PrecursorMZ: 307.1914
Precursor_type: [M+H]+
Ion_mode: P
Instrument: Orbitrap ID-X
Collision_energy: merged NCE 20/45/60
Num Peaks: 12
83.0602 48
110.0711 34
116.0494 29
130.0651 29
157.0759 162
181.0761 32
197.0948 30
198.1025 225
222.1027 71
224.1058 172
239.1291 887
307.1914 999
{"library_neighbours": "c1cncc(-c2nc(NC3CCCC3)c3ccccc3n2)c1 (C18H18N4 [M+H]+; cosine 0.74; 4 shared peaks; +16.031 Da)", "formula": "C19H22N4", "groups": "benzene ring, pyrazole, pyrimidine", "smiles": "Cc1cc(NC2CCCC2)n2nc(C)c(-c3ccccc3)c2n1"}
